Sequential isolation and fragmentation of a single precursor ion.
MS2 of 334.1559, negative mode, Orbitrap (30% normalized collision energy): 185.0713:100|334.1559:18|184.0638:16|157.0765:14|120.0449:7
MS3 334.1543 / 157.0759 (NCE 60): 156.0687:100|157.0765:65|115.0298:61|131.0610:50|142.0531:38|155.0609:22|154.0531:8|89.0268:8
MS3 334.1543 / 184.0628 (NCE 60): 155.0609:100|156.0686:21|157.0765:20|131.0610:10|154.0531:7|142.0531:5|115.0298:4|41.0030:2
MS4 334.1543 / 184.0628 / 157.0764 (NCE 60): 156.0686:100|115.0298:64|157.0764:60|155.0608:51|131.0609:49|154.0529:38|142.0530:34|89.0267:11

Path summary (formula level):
C20H20N3O2-, minus C10H11NO2 gives C10H9N2-
C20H20N3O2-, minus C9H12NO gives C11H8N2O-
ADDUCT	[M-H]-
FORMULA	C20H21N3O2
SMILES	CCOc1ccc(N2CC(c3nc4ccc(C)cc4[nH]3)CC2=O)cc1
